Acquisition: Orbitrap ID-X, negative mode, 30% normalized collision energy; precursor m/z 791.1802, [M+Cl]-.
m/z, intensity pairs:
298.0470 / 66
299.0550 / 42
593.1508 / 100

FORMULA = C33H40O20
NP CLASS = Shikimates and Phenylpropanoids; Flavonoids
SMILES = COc1cc(O)c2c(=O)c(OC3OC(CO)C(O)C(O)C3OC3OCC(O)(CO)C3O)c(-c3ccc(OC4OC(CO)C(O)C(O)C4O)cc3)oc2c1
NAME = Complanatoside b
